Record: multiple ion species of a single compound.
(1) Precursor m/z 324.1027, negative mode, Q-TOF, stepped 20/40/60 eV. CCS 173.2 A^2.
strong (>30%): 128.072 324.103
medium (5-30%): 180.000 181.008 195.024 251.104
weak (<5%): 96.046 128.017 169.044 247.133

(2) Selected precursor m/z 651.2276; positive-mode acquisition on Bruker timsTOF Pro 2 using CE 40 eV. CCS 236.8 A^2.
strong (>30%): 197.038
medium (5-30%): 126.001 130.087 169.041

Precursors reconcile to 325.1100 from 324.1027 as [M-H]-; 325.1102 from 651.2276 as [2M+H]+.
What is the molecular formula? C14H19N3O4S. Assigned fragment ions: from the [M-H]- precursor, 195.024 C8H7N2O2S-, 181.008 C7H5N2O2S-, 180.000 C7H4N2O2S-, 128.072 C6H10NO2-, 96.046 C5H6NO-. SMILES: Cc1nscc1C(=O)N(C)CC(=O)N1CCC(C(=O)O)CC1.
